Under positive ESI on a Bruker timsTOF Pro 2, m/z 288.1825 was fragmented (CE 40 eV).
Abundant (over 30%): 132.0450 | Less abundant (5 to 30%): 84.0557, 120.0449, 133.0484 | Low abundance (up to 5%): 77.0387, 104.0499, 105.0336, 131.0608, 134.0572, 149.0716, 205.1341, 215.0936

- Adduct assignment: [M+H]+
- Monoisotopic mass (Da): 287.1746
- What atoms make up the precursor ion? C15H22N5O+
- Fragmentation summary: 132.0450 C8H6NO+; 120.0449 C7H6NO+; 84.0557 C3H6N3+
- What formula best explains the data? C15H21N5O
- Index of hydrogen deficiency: 8
- Functional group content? amide; aniline nitrogen; benzene ring
- Output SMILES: CCC(C)NC(=O)c1ccccc1NCc1nncn1C
